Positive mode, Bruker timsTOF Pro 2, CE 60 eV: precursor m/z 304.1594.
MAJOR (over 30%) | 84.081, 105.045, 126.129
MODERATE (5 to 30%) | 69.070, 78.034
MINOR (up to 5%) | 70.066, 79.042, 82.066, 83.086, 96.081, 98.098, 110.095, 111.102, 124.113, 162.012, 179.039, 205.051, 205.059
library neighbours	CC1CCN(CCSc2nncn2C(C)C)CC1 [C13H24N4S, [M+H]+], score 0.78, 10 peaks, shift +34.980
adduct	[M+H]+
formula	C15H21N5S
fragments	126.129 C8H16N+; 96.081 C6H10N+; 84.081 C5H10N+; 78.034 C5H4N+; 69.070 C5H9+
rdbe	8
smiles	c1cccc(-c2nc(SCCN3CCC(C)CC3)n[nH]2)n1
